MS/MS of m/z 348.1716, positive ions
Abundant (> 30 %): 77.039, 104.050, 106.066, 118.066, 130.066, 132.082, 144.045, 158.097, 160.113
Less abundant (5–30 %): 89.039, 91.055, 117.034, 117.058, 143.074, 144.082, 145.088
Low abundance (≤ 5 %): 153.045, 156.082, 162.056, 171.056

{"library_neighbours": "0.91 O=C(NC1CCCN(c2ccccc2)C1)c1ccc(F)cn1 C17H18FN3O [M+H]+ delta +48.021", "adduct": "[M+H]+", "candidate_formulas": "C16H24F3N3S (+0.1 ppm), C10H24ClF2N7O2 (-1.4 ppm), C21H21N3O2 (+2.7 ppm), C12H28Cl2FN5O (-3.4 ppm), C9H27FN7O2PS (-7.3 ppm); 51 CHNOPSFCl formulas within 10 ppm", "formula": "C21H21N3O2", "fragments": "160.113 C11H14N+; 132.082 C9H10N+; 104.050 C7H6N+", "name": "1-oxo-N-(1-phenylpiperidin-3-yl)-1,2-dihydroisoquinoline-3-carboxamide", "smiles": "O=C(NC1CCCN(c2ccccc2)C1)c1cc2ccccc2c(=O)[nH]1", "instrument": "Bruker timsTOF Pro 2", "collision_energy": "60 eV", "ccs": "193.0"}
